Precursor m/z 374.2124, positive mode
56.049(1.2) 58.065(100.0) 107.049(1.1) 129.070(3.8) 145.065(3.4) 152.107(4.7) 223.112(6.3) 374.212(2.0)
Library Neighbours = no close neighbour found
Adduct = [M+H]+
Formula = C25H27NO2
Precursor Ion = C25H28NO2+
Class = Stilbenes
Name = Endoxifen
Smiles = CCC(=C(c1ccc(O)cc1)c1ccc(OCCNC)cc1)c1ccccc1
Reported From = Homo sapiens
Instrument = Orbitrap ID-X
Collision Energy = NCE 30
